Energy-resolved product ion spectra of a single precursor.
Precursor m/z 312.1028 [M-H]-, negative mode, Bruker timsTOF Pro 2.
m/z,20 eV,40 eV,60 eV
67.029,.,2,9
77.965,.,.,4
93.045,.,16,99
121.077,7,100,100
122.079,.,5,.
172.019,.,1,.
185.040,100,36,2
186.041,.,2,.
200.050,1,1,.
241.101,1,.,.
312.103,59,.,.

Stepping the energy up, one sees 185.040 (C7H9N2O2S-) lose its lead to 121.077 (C7H9N2-).
Q: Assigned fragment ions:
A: 185.040 C7H9N2O2S-, 121.077 C7H9N2-, 93.045 C5H5N2-
Q: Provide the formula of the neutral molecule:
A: C13H19N3O4S
Q: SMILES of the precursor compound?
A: CC1(C(=O)O)CCCN1S(=O)(=O)c1cnn(C2CCC2)c1
